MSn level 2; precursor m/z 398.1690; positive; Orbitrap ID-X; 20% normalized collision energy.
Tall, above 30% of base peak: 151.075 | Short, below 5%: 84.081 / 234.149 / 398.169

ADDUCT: [M+H]+
FORMULA: C19H22F3N3O3
SMILES: COc1ccc(CN2CCC(Oc3nccc(C(F)(F)F)n3)CC2)cc1OC
